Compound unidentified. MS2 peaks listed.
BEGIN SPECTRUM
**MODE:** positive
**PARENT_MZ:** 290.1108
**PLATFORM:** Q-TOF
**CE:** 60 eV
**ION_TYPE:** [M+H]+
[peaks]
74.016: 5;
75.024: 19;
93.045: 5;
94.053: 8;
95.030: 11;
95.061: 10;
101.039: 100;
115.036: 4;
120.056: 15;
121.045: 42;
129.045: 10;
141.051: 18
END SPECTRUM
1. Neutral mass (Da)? 289.1027
2. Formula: C15H13F2N3O
3. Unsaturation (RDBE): 10
4. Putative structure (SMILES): CC(C(=O)N1Cc2cncnc2C1)c1ccc(F)cc1F
